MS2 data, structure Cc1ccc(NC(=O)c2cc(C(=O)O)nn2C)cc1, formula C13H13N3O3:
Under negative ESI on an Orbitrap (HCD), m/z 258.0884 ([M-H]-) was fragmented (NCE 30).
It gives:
peaks <- data.frame(mz = c(40.019, 41.998, 54.035, 65.014, 66.022, 81.045, 97.040, 110.012, 125.035, 131.061, 187.088, 214.099),
  intensity = c(7, 27, 2, 9, 4, 53, 20, 8, 100, 5, 86, 2),
  annotation = c(NA, "CNO-", NA, "C3HN2-", "C3H2N2-", "C4H5N2-", "C4H5N2O-", "C4H2N2O2-", "C5H5N2O2-", NA, NA, "C12H12N3O-"))
